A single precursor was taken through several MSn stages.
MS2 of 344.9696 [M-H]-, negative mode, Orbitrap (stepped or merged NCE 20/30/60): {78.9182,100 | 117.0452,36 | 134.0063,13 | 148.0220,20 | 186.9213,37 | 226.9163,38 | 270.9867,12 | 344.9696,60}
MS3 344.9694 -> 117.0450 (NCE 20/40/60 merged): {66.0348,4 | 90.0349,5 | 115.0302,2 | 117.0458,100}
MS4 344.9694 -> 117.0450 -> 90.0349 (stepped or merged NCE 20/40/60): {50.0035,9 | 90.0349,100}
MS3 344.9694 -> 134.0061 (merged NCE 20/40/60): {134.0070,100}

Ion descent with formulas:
C15H10BrN2OS- -(C8H5BrOS)-> C7H5N2- -(CHN)-> C6H4N-
C15H10BrN2OS- -(C8H6BrNO)-> C7H4NS-
Identify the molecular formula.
C15H11BrN2OS
Identify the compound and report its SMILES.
N#Cc1ccc(NC(=O)CSc2ccc(Br)cc2)cc1
